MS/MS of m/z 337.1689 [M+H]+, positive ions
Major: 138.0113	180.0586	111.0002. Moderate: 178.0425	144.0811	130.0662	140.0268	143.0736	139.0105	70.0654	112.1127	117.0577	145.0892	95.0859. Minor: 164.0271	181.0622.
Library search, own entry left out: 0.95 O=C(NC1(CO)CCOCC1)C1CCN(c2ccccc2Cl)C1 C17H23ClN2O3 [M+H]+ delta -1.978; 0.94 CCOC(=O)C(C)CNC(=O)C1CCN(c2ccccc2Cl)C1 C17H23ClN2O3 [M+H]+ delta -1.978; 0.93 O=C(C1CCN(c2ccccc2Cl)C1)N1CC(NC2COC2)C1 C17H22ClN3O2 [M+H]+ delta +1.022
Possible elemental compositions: C16H30ClO3P (-1.4 ppm), C18H25ClN2O2 (+3.5 ppm), C16H29FO2S2 (+6.9 ppm), C12H25F4N2O2P (+7.9 ppm), C18H22F2N2O2 (-9.8 ppm); 42 CHNOPSFCl formulas within 10 ppm
Which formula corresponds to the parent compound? C18H25ClN2O2
What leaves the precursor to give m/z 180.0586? C8H15NO2
Compound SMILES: CC(O)CC1CCCN1C(=O)C1CCN(c2ccccc2Cl)C1
Which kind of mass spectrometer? Bruker timsTOF Pro 2
CE: 60 eV
Collision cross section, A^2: 179.9
